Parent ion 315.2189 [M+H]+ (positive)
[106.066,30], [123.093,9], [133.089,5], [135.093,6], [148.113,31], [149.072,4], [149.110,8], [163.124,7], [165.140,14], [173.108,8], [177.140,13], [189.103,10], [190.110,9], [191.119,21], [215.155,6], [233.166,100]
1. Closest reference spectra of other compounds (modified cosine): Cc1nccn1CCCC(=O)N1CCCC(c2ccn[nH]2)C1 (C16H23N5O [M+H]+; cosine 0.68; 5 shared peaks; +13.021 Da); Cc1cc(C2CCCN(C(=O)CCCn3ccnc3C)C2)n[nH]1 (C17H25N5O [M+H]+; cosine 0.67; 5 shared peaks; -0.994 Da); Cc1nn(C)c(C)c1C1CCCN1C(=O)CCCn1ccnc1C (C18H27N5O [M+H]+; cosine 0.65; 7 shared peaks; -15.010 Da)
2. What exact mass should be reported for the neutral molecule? 314.2107
3. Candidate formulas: C16H31N2O2P (-2.2 ppm), C18H26N4O (+3.1 ppm), C8H24F2N10O (+4.3 ppm); 13 CHNOPSFCl formulas within 10 ppm
4. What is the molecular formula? C18H26N4O
5. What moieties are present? amide; aniline nitrogen; benzene ring; imidazole
6. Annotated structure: C(CCn1ccnc1C)C(=O)Nc1cccc(N(C)C(C)C)c1
7. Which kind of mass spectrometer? Bruker timsTOF Pro 2
8. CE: 40 eV
9. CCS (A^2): 182.9
